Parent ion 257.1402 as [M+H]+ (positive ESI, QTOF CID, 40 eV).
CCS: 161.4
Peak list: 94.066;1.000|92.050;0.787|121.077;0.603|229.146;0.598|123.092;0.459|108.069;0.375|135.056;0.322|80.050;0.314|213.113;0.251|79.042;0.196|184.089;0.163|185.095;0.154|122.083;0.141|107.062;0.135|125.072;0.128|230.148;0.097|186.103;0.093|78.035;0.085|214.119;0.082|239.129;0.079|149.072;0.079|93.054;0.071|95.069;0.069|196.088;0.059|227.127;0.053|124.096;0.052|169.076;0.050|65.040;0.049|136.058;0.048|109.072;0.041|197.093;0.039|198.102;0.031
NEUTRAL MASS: 256.1324
FORMULA: C14H16N4O
SMILES: Cc1ccc(NC(=O)c2ccnc(N(C)C)c2)nc1
